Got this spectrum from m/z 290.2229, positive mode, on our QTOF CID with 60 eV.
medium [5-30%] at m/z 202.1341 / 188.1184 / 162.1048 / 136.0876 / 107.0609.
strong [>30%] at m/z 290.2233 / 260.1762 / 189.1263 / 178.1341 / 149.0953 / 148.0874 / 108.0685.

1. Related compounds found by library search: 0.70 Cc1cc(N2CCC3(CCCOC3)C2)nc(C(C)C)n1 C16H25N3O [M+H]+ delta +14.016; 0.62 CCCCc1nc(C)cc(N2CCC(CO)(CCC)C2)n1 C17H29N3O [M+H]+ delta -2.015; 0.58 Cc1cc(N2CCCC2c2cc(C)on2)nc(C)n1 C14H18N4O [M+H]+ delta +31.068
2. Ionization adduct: [M+H]+
3. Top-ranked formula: C17H27N3O
4. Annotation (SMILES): CCCCc1nc(C)cc(N2CCC3(CCCOC3)C2)n1
